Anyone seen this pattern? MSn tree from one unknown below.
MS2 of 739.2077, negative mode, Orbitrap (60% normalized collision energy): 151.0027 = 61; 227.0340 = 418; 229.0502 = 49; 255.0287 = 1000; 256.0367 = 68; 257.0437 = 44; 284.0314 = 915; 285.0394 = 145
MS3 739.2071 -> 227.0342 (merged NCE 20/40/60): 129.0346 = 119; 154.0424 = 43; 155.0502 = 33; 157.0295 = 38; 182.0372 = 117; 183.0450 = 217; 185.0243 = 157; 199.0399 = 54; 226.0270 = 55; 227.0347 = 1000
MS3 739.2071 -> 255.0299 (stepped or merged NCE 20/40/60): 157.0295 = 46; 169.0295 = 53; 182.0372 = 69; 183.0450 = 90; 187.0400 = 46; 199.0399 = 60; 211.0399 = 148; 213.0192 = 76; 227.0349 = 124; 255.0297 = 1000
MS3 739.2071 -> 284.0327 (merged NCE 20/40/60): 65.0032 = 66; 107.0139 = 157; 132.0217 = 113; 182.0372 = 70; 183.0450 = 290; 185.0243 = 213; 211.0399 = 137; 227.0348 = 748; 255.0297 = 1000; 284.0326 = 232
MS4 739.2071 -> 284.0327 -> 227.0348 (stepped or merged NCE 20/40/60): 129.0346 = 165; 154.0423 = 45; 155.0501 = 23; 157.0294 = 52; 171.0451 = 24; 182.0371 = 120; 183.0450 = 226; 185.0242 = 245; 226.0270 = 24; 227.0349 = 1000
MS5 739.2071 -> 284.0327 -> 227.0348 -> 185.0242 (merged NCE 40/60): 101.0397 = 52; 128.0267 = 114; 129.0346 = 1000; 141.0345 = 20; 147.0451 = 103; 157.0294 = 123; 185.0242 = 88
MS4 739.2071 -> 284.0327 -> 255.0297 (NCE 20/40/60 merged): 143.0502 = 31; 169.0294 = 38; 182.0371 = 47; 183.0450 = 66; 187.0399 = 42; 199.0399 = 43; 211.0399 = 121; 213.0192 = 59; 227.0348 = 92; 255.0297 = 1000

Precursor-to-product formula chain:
C33H39O19- -(C19H32O14)-> C14H7O5-
C33H39O19- -(C18H31O13)-> C15H8O6- -(CHO)-> C14H7O5-
{"adduct": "[M-H]-", "formula": "C33H40O19", "class": "Flavonoids / Flavonoid glycosides", "name": "Clitorin", "smiles": "CC1OC(OCC2OC(Oc3c(-c4ccc(O)cc4)oc4cc(O)cc(O)c4c3=O)C(OC3OC(C)C(O)C(O)C3O)C(O)C2O)C(O)C(O)C1O", "reported_from": "Lysimachia nummularia, Lysimachia fortunei, Lysimachia christinae and others"}
